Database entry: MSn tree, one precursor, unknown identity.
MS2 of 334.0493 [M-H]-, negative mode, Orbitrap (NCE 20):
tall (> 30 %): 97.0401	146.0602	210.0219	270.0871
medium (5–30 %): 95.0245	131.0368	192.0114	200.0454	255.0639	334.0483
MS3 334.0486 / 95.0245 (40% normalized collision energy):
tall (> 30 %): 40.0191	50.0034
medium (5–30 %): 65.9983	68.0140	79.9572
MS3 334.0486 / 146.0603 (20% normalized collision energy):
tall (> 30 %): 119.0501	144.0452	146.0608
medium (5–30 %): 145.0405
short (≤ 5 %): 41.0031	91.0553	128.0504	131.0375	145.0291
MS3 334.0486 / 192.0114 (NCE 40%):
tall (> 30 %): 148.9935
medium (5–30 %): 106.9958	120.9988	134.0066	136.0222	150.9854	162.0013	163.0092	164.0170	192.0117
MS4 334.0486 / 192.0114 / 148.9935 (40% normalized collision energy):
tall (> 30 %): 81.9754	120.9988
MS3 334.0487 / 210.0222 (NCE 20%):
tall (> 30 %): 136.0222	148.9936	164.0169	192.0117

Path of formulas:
C14H12N3O5S-, minus C10H9NO4S gives C4H3N2O-
C14H12N3O5S-, minus C5H4N2O4S gives C9H8NO-
C14H12N3O5S-, minus C5H6N2O3 gives C9H6NO2S-, minus C2H3O gives C7H3NOS-
C14H12N3O5S-, minus C5H4N2O2 gives C9H8NO3S-
Which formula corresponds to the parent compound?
C14H13N3O5S
Likely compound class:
Organoheterocyclic compounds / Benzothiazines
Name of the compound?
isoxicam
What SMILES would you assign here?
Cc1cc(NC(=O)C2=C(O)c3ccccc3S(=O)(=O)N2C)no1
